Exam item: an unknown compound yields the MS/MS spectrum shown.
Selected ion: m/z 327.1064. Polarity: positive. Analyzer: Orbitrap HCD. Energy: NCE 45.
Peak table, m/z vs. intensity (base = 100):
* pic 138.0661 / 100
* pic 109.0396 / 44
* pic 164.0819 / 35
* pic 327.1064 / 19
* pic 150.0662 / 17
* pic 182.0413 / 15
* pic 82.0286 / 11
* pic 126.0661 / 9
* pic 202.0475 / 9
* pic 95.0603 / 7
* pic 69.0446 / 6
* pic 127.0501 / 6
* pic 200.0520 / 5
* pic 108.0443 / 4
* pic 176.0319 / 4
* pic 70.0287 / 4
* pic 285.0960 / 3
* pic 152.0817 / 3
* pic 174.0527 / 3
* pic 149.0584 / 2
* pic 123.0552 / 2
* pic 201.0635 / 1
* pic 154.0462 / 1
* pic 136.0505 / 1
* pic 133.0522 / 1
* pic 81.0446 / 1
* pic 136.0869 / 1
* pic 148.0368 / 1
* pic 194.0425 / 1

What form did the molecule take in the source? [M+H]+
Based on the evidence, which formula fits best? C14H13F3N4O2
Top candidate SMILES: COc1ccnc(N2CC(Oc3ccnc(C(F)(F)F)c3)C2)n1
